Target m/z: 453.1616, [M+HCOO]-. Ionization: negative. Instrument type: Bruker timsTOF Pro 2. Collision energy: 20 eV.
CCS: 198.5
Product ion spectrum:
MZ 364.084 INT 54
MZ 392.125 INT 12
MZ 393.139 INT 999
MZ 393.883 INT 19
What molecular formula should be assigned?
C19H25FN4O3S
Predicted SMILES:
COc1ccc(S(=O)(=O)N2CCCC(c3nnc4n3CCCCC4)C2)cc1F
